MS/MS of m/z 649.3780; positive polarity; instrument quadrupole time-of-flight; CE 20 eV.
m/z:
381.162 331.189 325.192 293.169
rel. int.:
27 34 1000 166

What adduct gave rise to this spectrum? [2M+H]+
What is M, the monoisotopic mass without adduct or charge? 324.1849
Formula: C17H25FN2O3
Precursor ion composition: C34H51F2N4O6+
Major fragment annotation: 325.192 C17H26FN2O3+
